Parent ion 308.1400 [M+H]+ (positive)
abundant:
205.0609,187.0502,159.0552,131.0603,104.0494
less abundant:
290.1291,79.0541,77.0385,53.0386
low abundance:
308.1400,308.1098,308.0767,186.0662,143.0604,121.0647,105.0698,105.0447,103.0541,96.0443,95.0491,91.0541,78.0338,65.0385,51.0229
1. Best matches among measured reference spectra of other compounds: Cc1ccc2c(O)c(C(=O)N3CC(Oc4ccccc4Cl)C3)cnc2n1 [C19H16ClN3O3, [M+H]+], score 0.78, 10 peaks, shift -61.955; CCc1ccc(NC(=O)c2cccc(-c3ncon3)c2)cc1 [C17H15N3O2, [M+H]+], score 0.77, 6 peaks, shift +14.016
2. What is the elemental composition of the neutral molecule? C18H17N3O2
3. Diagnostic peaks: 77.0385 = phenyl
4. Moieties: amide; benzene ring; pyridine
5. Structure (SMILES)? Cc1ccc(NC(=O)c2c[nH]c3nc(C)ccc3c2=O)cc1C
6. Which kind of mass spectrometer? Orbitrap ID-X, MSn scans merged into one pseudo-MS2
7. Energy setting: stepped or merged NCE 20/30/40/60
